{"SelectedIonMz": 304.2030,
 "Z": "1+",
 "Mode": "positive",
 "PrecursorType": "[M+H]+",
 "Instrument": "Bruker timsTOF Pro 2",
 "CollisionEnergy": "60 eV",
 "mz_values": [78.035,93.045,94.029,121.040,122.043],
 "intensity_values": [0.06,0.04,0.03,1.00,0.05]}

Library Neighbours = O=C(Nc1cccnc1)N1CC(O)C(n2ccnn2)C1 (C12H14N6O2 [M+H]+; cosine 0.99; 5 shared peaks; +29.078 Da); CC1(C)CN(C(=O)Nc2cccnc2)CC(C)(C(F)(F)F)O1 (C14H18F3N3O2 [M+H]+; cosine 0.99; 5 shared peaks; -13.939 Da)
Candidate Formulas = C10H25N9S (+1.2 ppm), C16H30ClNO2 (-2.6 ppm), C17H25N3O2 (+3.5 ppm), C12H23F2N7 (-8.5 ppm), C10H22FN9O (+8.5 ppm); 12 CHNOPSFCl formulas within 10 ppm
Formula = C17H25N3O2
Fragments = 121.040 C6H5N2O+; 93.045 C5H5N2+; 78.035 C5H4N+
Smiles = O=C(Nc1cccnc1)N1CCC(OC2CCCCC2)CC1
